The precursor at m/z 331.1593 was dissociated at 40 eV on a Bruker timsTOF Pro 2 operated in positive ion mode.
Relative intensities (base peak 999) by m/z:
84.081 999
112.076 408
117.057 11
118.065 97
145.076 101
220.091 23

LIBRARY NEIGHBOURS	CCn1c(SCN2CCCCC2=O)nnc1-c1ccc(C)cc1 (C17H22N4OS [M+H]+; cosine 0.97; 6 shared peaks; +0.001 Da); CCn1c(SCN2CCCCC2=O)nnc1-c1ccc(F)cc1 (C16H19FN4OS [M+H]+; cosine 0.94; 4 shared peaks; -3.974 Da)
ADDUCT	[M+H]+
FORMULA	C17H22N4OS
FRAGMENTS	112.076 C6H10NO+; 84.081 C5H10N+
DIAGNOSTIC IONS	84.081 = tetrahydropyridinium (piperidine type)
SMILES	CCn1c(SCN2CCCCC2=O)nnc1-c1ccccc1C
